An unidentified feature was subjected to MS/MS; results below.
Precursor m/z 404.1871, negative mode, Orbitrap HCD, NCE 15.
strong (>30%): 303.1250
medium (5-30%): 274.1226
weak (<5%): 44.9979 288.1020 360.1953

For [M-H]- the neutral molecule weighs 404.1871 + 1.0073 = 405.1944.
We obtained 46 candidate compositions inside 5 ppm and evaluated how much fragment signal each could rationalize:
C25H27NO4 +0.9 ppm, 100%
C14H30ClF2N5O4 -2.6 ppm, 97%
C23H32FNS2 -4.1 ppm, 97%
C20H27F4NO3 +4.1 ppm, 100%
Tied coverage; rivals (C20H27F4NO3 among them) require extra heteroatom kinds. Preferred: C25H27NO4, +0.9 ppm, RDBE 13.
Main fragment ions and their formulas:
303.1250 C20H17NO2-, loss of C5H9O2
274.1226 C19H16NO-, loss of C6H10O3
Spectrum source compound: C1CCOc2ccc(-c3c(C(OC(C)(C)C)C(=O)O)c(C)nc4ccccc34)cc21, C25H27NO4.
